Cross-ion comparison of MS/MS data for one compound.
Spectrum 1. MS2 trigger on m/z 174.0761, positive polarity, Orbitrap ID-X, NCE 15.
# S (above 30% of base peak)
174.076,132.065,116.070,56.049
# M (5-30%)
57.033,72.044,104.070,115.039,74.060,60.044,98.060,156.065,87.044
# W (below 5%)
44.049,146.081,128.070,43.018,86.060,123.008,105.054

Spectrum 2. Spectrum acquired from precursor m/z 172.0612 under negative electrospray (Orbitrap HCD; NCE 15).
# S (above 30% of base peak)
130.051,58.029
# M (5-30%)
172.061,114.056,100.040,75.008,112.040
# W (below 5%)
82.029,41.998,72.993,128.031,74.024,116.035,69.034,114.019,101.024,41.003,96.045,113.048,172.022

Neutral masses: 173.0688 from 174.0761 as [M+H]+; 173.0685 from 172.0612 as [M-H]-.
FORMULA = C7H11NO4
FRAGMENTS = from the [M+H]+ precursor, 132.065 C5H10NO3+; 116.070 C5H10NO2+; 72.044 C3H6NO+; 57.033 C3H5O+; 56.049 C3H6N+
SMILES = CC(=O)N1CC(OCC(=O)O)C1
